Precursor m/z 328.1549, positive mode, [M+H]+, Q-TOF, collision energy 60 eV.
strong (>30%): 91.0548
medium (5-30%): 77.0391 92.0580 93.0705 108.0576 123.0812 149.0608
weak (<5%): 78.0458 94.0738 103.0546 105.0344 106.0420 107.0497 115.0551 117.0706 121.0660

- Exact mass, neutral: 327.1471
- Any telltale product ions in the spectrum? 105.0344 = benzoyl, 91.0548 = benzyl/tropylium, 77.0391 = phenyl
- Which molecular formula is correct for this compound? C19H21NO4
- Structure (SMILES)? COc1cccc(C(=O)NC(CC(=O)O)c2cccc(C)c2)c1C
